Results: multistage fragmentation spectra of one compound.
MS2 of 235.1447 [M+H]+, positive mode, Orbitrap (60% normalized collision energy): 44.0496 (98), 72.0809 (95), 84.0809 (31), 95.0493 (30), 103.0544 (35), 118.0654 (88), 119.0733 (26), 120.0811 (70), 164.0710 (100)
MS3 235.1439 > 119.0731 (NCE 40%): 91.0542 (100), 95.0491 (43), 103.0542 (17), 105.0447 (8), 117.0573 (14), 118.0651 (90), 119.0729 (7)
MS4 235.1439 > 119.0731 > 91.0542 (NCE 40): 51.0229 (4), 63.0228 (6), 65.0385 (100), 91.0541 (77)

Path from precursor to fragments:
C13H19N2O2+ -(C5H10NO2)-> C8H9N+ -(CH2N)-> C7H7+
Which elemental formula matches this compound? C13H18N2O2. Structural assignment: C(=O)(O)c1ccc(N2CCN(CC)CC2)cc1. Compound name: 4-(4-ETHYLPIPERAZIN-1-YL)BENZOIC ACID.
